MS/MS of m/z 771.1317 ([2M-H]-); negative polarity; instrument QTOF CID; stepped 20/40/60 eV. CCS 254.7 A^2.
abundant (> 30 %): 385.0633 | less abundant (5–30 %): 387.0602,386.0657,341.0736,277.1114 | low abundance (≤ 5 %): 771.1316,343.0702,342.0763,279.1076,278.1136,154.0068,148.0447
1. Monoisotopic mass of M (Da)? 386.0703
2. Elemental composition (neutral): C16H19ClN2O5S
3. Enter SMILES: O=C(O)C1CCCN(S(=O)(=O)C2CN(C(=O)c3cccc(Cl)c3)C2)C1
4. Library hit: 1-{[1-(3-chlorobenzoyl)azetidin-3-yl]sulfonyl}piperidine-3-carboxylic acid
